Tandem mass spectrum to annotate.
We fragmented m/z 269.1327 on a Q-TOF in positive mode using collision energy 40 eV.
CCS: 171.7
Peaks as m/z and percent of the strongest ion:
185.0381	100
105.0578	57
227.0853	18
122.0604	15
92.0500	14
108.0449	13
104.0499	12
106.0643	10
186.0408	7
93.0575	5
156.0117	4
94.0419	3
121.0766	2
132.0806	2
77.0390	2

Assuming [M+H]+, what neutral mass results? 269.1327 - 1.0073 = 268.1254 Da.
Considering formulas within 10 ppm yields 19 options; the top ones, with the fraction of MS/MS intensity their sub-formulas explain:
C11H14F2N6 +2.3 ppm, 97%
C13H20N2O2S +3.3 ppm, 97%
C8H21ClN6S +6.5 ppm, 57%
While C13H20N2O2S and C11H14F2N6 explain an equal share of the peaks, the assignment goes to C13H20N2O2S (+3.3 ppm, RDBE 5).
Fragment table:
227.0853 C10H15N2O2S+, loss of propene (C3H6)
185.0381 C7H9N2O2S+, loss of C6H12
156.0117 C6H6NO2S+, loss of C7H15N
105.0578 C7H7N+, loss of C6H14NO2S
104.0499 C7H6N+, loss of C6H15NO2S
93.0575 C6H7N+, loss of C7H14NO2S
92.0500 C6H6N+, loss of C7H15NO2S
Which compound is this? 4-[(but-3-en-1-yl)amino]-N-(propan-2-yl)benzene-1-sulfonamide, C13H20N2O2S, SMILES C=CCCNc1ccc(S(=O)(=O)NC(C)C)cc1.
